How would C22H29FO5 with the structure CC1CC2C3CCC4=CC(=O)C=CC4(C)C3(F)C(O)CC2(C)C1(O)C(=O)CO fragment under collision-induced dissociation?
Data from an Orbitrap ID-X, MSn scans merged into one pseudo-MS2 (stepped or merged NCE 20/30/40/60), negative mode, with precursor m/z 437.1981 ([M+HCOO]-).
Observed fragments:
361.1807 <100> = C21H26FO4-
345.1495 <7>
325.1435 <9> = C20H21O4-
307.1329 <14> = C20H19O3-
292.1095 <21> = C19H16O3-
291.1017 <6>
277.0860 <7>
44.9978 <10>
